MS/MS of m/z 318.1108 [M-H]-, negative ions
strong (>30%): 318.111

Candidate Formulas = C16H13N7O (-0.3 ppm), C10H18ClF4N5 (-1.9 ppm), C15H26ClNS2 (-4.5 ppm); 25 CHNOPSFCl formulas within 5 ppm
Formula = C16H13N7O
Instrument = Orbitrap ID-X
Collision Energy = NCE 20
